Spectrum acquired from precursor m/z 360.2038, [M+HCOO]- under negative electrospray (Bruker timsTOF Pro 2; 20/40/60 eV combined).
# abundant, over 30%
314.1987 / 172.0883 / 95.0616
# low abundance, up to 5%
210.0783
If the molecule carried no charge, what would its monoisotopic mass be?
315.2059
Formula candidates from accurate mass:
C17H25N5O (-1.0 ppm), C16H29NO5 (+3.2 ppm), C14H26FN5O2 (-4.6 ppm); 11 CHNOPSFCl formulas within 10 ppm
Best-fit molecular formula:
C17H25N5O
Can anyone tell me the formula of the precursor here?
C18H26N5O3-
Assigned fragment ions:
314.1987 C17H24N5O-; 172.0883 C10H10N3-; 95.0616 C5H7N2-
Can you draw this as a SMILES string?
Cc1cc(C)n(-c2ccc(CNC(=O)NC(C)C(C)C)cn2)n1
Name:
1-{[6-(3,5-dimethyl-1H-pyrazol-1-yl)pyridin-3-yl]methyl}-3-(3-methylbutan-2-yl)urea
